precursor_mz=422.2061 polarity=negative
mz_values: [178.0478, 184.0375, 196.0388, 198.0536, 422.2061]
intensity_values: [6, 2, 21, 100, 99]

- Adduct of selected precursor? [M-H]-
- what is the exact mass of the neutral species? 423.2134
- Which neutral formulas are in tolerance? C22H28F3N3O2 (0.0 ppm), C27H31ClFN (+1.1 ppm), C19H29F4N3O3 (-2.7 ppm), C12H32ClF2N9OS (+6.3 ppm), C14H29F4N5O5 (+6.8 ppm); 92 CHNOPSFCl formulas within 10 ppm
- Empirical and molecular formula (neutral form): C22H28F3N3O2
- Which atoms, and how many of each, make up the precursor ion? C22H27F3N3O2-
- Which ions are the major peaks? 198.0536 C10H7F3N-; 196.0388 C10H5F3N-; 178.0478 C10H6F2N-
- Proposed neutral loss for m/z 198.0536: C12H20N2O2
- Which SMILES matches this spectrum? CCC(CC)C(=O)N1CCC(NC(=O)c2cc3cc(C(F)(F)F)ccc3n2C)CC1
- Instrument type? Bruker timsTOF Pro 2
- CE: stepped 20/40/60 eV
- CCS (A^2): 218.2
